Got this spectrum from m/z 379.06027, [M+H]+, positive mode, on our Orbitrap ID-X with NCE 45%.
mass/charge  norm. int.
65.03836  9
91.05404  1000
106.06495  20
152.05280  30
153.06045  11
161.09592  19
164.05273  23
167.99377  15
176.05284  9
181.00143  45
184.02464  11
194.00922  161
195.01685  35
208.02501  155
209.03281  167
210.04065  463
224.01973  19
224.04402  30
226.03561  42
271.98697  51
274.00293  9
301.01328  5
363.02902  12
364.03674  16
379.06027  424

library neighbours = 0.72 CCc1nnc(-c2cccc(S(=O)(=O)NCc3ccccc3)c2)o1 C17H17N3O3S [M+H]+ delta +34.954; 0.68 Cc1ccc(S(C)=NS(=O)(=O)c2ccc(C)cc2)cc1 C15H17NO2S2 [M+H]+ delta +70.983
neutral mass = 378.0530
formula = C17H18N2O2S3
precursor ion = C17H19N2O2S3+
smiles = c1(-c2csc(S(=O)(=O)NCc3ccccc3)c2)nc(C(C)C)cs1
name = N-BENZYL-4-[4-(PROPAN-2-YL)-1,3-THIAZOL-2-YL]THIOPHENE-2-SULFONAMIDE
